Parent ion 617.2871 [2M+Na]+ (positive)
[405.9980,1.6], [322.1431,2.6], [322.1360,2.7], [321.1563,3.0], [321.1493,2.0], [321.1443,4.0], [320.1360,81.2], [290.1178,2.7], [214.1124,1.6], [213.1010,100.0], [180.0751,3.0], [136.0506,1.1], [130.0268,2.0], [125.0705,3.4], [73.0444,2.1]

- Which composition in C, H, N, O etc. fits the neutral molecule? C17H19N3O2
- Assign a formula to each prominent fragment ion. 213.1010 C11H14N2NaO+; 125.0705 C6H9N2O+
- SMILES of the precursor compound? C1(C)CN(C(=O)c2[nH]ccc2C)c2ccccc2N(C)C1=O
- MS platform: Bruker timsTOF Pro 2
- Energy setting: 60 eV
- CCS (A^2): 239.4
